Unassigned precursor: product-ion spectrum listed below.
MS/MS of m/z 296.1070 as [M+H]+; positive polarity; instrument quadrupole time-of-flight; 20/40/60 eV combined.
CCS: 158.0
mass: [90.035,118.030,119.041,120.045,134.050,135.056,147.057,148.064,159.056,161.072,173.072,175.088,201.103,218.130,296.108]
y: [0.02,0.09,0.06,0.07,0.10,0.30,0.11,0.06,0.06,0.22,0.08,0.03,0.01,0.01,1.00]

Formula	C13H17N3O3S
Groups	aniline nitrogen, sulfonamide, pyridine, piperazine, furan
Smiles	CC1CN(c2nccc3occc23)CCN1S(C)(=O)=O
